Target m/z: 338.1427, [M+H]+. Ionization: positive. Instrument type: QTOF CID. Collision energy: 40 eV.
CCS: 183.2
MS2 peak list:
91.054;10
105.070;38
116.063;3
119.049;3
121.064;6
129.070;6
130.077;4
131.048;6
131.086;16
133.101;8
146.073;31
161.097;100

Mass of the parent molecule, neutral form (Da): 337.1348
Precursor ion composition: C17H24NO4S+
Propose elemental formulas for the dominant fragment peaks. 161.097 C11H13O+; 146.073 C10H10O+; 105.070 C8H9+
Which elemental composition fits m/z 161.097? C11H13O+
Neutral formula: C17H23NO4S
Index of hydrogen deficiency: 7
Which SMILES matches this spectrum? COc1cc(C2(C(=O)NCC3CCS(=O)(=O)C3)CC2)ccc1C
